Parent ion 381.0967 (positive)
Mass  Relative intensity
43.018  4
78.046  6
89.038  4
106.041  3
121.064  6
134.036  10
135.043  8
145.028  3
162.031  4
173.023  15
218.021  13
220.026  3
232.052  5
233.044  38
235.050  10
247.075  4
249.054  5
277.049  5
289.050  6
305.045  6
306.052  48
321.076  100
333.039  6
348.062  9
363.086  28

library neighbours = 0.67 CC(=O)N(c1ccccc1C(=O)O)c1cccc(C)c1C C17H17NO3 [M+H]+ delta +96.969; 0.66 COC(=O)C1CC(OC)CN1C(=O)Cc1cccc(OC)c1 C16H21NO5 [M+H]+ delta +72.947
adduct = [M+H-H2O]+
candidate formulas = C21H18O8 (-0.5 ppm), C14H23F5O3S2 (-2.2 ppm), C16H27ClO5S2 (+2.9 ppm); 104 CHNOPSFCl formulas within 5 ppm
formula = C21H18O8
class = Naphthacenes
name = Daunomycinone
smiles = COc1cccc2c1C(=O)c1c(O)c3c(c(O)c1C2=O)CC(O)(C(C)=O)CC3O
reported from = Streptomyces coeruleorubidus, Streptomyces peucetius
instrument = Orbitrap ID-X, MSn scans merged into one pseudo-MS2
collision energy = stepped or merged NCE 20/30/40/60
